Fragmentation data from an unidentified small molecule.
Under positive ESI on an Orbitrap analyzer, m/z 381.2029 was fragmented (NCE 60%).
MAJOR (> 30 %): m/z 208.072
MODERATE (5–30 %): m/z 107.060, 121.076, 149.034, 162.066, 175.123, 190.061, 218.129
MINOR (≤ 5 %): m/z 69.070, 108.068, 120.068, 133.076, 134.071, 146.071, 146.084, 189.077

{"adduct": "[M+H]+", "formula": "C20H24N6O2", "smiles": "Cn1cc(C(=O)NCC2CCN(c3ccncc3)CC2)c(=O)c2cnn(C)c21", "name": "1,7-dimethyl-4-oxo-N-{[1-(pyridin-4-yl)piperidin-4-yl]methyl}-1H,4H,7H-pyrazolo[3,4-b]pyridine-5-carboxamide"}
